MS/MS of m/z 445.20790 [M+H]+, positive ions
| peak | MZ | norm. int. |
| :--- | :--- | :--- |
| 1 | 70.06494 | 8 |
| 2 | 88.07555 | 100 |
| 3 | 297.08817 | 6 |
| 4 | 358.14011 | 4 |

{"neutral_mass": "444.2009", "candidate_formulas": "C14H29F5N4O6 (-0.2 ppm), C22H36O5S2 (+0.5 ppm), C22H28N4O6 (-0.6 ppm), C23H35ClFO3P (+2.2 ppm), C19H34F2O7S (+2.9 ppm); 77 CHNOPSFCl formulas within 5 ppm", "formula": "C22H28N4O6", "precursor_ion": "C22H29N4O6+", "groups": "ketone, phenol, alcohol, secondary amine, aniline nitrogen, benzene ring", "smiles": "O=C1c2c(O)ccc(O)c2C(=O)c2c(NCCNCCO)ccc(NCCNCCO)c21", "name": "mitoxantrone", "instrument": "Orbitrap ID-X", "collision_energy": "NCE 30%"}
